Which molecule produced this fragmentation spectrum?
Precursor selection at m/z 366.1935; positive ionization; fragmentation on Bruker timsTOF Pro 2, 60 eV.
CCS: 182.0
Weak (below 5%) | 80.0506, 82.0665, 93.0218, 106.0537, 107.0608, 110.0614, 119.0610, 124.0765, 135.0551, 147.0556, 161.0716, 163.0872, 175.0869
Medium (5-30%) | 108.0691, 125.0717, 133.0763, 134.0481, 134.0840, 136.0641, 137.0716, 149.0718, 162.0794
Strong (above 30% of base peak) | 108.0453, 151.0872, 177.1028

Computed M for [M+H]+: 366.1935 - 1.0073 = 365.1862
Formula: C20H23N5O2, +2.9 ppm, RDBE 12 (one of 39 candidates at 10 ppm).
Formulas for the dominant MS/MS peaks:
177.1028 C10H13N2O+, loss of C10H11N3O
151.0872 C8H11N2O+, loss of C12H13N3O
149.0718 C8H9N2O+, loss of C12H15N3O
137.0716 C7H9N2O+, loss of C13H15N3O
134.0840 C8H10N2+, loss of C12H14N3O2
133.0763 C8H9N2+, loss of C12H15N3O2
125.0717 C6H9N2O+, loss of C14H15N3O
108.0691 C6H8N2+, loss of C14H16N3O2
108.0453 C6H6NO+, loss of C14H18N4O
Final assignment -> 1-(4-methoxypyridin-2-yl)-4-[2-(3-phenyl-1,2,4-oxadiazol-5-yl)ethyl]piperazine, C20H23N5O2, COc1ccnc(N2CCN(CCc3nc(-c4ccccc4)no3)CC2)c1
